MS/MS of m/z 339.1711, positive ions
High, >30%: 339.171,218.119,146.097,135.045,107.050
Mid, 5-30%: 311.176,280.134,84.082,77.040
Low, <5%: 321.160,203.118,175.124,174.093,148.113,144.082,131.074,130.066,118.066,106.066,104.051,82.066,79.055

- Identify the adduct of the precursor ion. [M+H]+
- Which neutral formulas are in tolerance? C17H23FN2O4 (-1.1 ppm), C20H22N2O3 (+2.3 ppm), C15H28F2N2S2 (-7.0 ppm); 45 CHNOPSFCl formulas within 10 ppm
- Molecular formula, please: C20H22N2O3
- What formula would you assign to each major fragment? 311.176 C19H23N2O2+, 218.119 C13H16NO2+, 146.097 C10H12N+, 135.045 C8H7O2+, 107.050 C7H7O+
- Are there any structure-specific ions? 84.082 = tetrahydropyridinium (piperidine type), 77.040 = phenyl
- Tentative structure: CN(Cc1ccc(C(=O)O)cc1)C1CCCN(c2ccccc2)C1=O
- Instrument: Bruker timsTOF Pro 2
- Energy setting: stepped 20/40/60 eV
- Collision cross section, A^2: 185.6
